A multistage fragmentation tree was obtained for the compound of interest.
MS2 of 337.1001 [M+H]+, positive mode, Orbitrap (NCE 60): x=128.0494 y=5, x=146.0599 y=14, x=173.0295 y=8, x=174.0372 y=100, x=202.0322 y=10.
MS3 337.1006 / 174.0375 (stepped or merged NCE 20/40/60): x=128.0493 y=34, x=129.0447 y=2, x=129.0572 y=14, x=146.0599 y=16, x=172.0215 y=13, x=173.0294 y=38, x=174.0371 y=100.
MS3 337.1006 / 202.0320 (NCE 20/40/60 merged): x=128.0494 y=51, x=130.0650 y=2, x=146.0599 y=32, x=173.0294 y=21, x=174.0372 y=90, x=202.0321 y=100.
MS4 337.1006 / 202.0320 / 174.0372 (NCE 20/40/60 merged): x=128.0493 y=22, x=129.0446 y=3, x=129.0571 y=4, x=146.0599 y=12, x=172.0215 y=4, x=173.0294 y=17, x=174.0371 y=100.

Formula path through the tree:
C19H17N2O2S+, minus C9H9NO2 gives C10H8NS+
C19H17N2O2S+, minus C8H9NO gives C11H8NOS+, minus CO gives C10H8NS+
Determine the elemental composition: C19H16N2O2S
Connectivity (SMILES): C(=O)(CSc1nccc2ccccc12)Nc1ccc(C(C)=O)cc1
